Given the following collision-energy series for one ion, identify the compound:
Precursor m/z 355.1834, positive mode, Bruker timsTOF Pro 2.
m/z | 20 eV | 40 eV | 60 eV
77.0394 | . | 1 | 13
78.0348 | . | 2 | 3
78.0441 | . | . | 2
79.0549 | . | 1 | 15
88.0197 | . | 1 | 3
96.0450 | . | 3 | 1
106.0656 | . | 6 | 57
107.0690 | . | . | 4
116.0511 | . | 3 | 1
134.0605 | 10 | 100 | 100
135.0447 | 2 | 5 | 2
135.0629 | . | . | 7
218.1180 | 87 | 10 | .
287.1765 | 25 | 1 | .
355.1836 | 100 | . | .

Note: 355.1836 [C18H25F2N2O3+] is the top peak at low CE, replaced by 134.0605 [C8H8NO+] once the energy is high.
{"adduct": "[M+H]+", "fragments": "218.1180 C13H16NO2+; 134.0605 C8H8NO+; 106.0656 C7H8N+; 77.0394 C3H6FO+", "formula": "C18H24F2N2O3", "smiles": "Cc1cc(C(=O)N2CCC(OC(F)F)C2)ccc1NC(=O)CC(C)C"}
